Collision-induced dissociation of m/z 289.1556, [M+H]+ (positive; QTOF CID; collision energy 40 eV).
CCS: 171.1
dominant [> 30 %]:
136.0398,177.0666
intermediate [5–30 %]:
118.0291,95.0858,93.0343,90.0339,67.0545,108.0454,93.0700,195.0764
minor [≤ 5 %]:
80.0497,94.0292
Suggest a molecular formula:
C16H20N2O3
Propose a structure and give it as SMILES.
Cc1nc(C(=O)N(C)CC2CC=CCC2)ccc1C(=O)O
